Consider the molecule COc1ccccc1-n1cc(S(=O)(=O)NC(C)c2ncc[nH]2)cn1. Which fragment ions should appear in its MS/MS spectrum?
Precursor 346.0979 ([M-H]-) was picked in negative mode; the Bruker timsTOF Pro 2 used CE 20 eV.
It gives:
# 30-100%
252.0438 [C10H10N3O3S-]
# 5-30%
142.0847,173.0703,210.0735,300.1214
CCS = 182.7
